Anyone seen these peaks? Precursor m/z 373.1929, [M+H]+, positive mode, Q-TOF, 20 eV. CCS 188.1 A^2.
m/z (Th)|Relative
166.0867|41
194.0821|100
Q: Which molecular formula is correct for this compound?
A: C21H25FN2O3
Q: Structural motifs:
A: amide, alcohol, benzene ring, pyridine, piperidine, aryl fluoride
Q: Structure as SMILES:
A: Cc1ccn(CC(C)(O)C(=O)N2CCC(c3ccccc3F)CC2)c(=O)c1
